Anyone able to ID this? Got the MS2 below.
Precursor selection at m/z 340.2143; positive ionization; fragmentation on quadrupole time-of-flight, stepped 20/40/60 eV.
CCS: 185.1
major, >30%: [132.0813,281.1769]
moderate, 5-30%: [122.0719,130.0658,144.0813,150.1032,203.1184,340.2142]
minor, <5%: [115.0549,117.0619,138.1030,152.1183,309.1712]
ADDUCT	[M+H]+
NEUTRAL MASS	339.2059
PRECURSOR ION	C19H26N5O+
FRAGMENTS	281.1769 C17H21N4+, 132.0813 C9H10N+, 130.0658 C9H8N+
FORMULA	C19H25N5O
RDBE	10
GROUPS	amide; tertiary amine; benzene ring
SMILES	C1CC(c2nnc(CN3Cc4ccccc4CC3C(=O)NC)n2C)C1
NAME	2-[(5-cyclobutyl-4-methyl-4H-1,2,4-triazol-3-yl)methyl]-N-methyl-1,2,3,4-tetrahydroisoquinoline-3-carboxamide
